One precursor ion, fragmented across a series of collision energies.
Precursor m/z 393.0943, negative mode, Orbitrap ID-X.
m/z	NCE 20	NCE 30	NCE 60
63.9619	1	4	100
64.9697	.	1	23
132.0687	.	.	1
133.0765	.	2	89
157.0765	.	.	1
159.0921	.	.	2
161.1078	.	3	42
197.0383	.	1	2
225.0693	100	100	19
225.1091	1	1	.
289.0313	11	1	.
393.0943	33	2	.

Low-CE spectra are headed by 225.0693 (C10H13N2O2S-); high-CE spectra are headed by 63.9619 (O2S-).
{"adduct": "[M-H]-", "fragments": "289.0313 C10H13N2O4S2-, 225.0693 C10H13N2O2S-, 161.1078 C10H13N2-, 133.0765 C8H9N2-, 64.9697 HO2S-, 63.9619 O2S-", "formula": "C18H22N2O4S2", "smiles": "Cc1ccc(N2CCCS2(=O)=O)cc1NS(=O)(=O)CCc1ccccc1"}
